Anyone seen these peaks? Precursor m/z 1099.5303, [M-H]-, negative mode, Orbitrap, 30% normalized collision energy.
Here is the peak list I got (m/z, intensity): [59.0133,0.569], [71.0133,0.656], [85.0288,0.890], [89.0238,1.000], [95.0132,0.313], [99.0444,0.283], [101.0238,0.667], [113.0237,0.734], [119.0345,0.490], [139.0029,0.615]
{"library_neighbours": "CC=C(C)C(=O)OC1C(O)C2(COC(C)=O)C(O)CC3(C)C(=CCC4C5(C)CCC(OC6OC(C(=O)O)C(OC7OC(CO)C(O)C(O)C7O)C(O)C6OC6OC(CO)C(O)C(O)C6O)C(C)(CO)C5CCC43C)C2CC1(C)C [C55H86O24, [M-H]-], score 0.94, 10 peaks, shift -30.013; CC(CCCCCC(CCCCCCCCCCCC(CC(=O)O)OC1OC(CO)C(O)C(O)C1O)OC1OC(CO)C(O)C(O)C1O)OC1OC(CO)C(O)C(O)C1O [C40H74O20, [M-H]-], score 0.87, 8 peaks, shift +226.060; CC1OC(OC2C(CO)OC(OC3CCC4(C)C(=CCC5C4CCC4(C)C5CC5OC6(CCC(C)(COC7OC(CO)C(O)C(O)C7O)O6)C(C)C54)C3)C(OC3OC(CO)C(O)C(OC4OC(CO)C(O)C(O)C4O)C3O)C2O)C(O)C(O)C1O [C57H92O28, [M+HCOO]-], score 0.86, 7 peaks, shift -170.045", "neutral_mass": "1100.5403", "formula": "C54H84O23", "class": "Organic oxygen compounds / Organooxygen compounds", "smiles": "CC(=O)OC(C)C(C)C(=O)OCC12C3CC4(C)C(=CCC5C6(C)CCC(OC7OC(C(=O)O)C(OC8OC(CO)C(O)C(O)C8O)C(O)C7OC7OCC(O)C(O)C7O)C(C)(CO)C6CCC54C)C1CC(C)(C)C(O3)C2O", "name": "Sodium aescinate"}
